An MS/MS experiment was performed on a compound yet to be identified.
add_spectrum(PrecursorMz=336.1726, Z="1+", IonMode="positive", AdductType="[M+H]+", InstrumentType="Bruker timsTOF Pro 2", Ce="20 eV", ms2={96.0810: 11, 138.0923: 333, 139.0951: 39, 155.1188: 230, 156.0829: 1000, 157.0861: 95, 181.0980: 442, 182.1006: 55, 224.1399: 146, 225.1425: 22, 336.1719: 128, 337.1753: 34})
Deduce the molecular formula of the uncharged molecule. C17H22FN3O3
Structure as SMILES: Cc1noc(C)c1CC(C)NC(=O)NCCOc1cccc(F)c1
